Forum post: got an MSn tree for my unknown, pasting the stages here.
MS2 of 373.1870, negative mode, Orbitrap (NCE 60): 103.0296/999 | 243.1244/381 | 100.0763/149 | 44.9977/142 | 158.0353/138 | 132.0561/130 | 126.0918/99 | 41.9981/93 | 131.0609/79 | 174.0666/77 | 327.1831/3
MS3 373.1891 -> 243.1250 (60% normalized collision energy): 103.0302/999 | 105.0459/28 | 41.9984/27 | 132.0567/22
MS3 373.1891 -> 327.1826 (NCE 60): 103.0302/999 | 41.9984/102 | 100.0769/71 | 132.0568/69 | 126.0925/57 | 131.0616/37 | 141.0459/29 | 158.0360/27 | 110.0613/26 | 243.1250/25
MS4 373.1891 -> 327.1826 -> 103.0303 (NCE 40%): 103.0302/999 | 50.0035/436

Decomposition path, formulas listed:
C19H25N4O4- -(C6H10O3)-> C13H15N4O-
C19H25N4O4- -(CH2O2)-> C18H23N4O2- -(C12H20N2O2)-> C6H3N2-
So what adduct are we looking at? [M+HCOO]-. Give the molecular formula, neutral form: C18H24N4O2. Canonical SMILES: CCC(C)C(=O)N1CCCC(C(=O)NCc2ccnc(C#N)c2)C1.
